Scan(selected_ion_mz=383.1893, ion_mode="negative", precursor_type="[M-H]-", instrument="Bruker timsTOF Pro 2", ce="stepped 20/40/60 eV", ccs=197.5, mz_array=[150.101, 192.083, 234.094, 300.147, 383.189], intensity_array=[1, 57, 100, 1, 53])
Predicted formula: C21H25FN4O2. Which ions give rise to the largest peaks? 234.094 C13H13FNO2-, 192.083 C11H11FNO-. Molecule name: 1-cyclopropyl-N-[(4-fluoro-3-methylphenyl)methyl]-2-(1-methyl-1H-pyrazol-5-yl)-6-oxopiperidine-3-carboxamide. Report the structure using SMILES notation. Cc1cc(CNC(=O)C2CCC(=O)N(C3CC3)C2c2ccnn2C)ccc1F.
